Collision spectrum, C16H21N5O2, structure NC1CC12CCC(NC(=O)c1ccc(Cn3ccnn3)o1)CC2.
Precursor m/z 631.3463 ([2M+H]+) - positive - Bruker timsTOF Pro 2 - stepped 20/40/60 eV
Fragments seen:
{122.097, 15} {148.077, 5} {165.103, 9} {176.108, 5} {218.118, 9} {230.118, 8} {247.145, 24} {316.178, 100}
